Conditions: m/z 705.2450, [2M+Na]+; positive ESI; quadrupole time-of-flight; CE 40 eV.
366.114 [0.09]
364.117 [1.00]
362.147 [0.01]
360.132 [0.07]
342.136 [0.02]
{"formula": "C14H22F3NO3S"}
